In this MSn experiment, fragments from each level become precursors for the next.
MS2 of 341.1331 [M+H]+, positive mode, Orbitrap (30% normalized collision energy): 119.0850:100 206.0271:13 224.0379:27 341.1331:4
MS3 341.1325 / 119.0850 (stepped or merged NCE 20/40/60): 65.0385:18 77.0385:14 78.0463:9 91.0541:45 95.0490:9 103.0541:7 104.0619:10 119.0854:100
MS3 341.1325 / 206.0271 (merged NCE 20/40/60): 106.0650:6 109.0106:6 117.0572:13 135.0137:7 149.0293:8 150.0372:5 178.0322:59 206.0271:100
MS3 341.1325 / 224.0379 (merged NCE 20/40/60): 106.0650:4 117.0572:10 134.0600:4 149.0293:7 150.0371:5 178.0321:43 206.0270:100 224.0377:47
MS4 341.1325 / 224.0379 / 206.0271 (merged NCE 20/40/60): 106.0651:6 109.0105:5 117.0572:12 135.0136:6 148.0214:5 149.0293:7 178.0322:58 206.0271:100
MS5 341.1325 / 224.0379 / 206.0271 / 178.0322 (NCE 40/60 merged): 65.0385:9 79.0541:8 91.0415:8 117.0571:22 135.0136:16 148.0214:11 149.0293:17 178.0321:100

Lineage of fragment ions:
C19H21N2O2S+, minus C10H10N2O2S gives C9H11+
C19H21N2O2S+, minus C9H13N gives C10H8NO2S+
- Assigned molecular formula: C19H20N2O2S
- Annotated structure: Cc1ccc(C)c(CNC(=O)c2c(C)sc3ccn(C)c(=O)c23)c1
- Common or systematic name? N-[(2,5-DIMETHYLPHENYL)METHYL]-2,5-DIMETHYL-4-OXO-4H,5H-THIENO[3,2-C]PYRIDINE-3-CARBOXAMIDE
